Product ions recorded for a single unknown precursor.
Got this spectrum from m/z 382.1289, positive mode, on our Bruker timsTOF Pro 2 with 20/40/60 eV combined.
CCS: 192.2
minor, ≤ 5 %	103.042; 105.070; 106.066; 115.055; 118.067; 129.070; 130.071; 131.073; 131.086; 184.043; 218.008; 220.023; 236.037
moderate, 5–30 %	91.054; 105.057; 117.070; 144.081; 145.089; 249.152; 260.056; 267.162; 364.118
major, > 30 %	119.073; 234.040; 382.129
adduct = [M+H]+
neutral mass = 381.1210
precursor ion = C19H22F2NO3S+
fragments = 260.056 C11H12F2NO2S+, 234.040 C9H10F2NO2S+, 119.073 C8H9N+
diagnostic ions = 91.054 = benzyl/tropylium
formula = C19H21F2NO3S
rdbe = 9
groups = alcohol; aniline nitrogen; benzene ring; piperidine
smiles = S(=O)(=O)(c1ccc(N2CCC(c3ccccc3)C(CO)C2)cc1)C(F)F
